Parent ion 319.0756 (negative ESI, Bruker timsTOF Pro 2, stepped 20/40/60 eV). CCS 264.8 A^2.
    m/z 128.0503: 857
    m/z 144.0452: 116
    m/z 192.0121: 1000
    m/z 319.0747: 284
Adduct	[M-H]-
Neutral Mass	320.0831
Candidate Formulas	C15H16N2O4S (-0.6 ppm), C9H15F3N2O7 (-0.8 ppm), C11H22ClFO5S (-9.9 ppm); 80 CHNOPSFCl formulas within 10 ppm
Formula	C15H16N2O4S
Smiles	O=C(O)C1CCCCN1S(=O)(=O)c1cccc2ccncc12
